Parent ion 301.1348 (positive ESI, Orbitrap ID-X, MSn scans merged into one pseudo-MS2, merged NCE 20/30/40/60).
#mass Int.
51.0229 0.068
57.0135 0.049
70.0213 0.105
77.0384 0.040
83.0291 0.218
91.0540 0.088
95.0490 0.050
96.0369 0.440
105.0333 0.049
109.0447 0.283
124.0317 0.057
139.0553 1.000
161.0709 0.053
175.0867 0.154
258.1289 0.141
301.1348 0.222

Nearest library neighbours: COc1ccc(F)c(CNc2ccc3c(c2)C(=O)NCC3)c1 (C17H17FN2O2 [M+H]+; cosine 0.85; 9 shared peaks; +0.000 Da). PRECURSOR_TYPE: [M+H]+. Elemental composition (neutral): C17H17FN2O2. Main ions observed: 139.0553 C8H8FO+, 109.0447 C7H6F+, 96.0369 C6H5F+. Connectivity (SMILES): COc1cccc(CNc2ccc3c(c2)C(=O)NCC3)c1F.
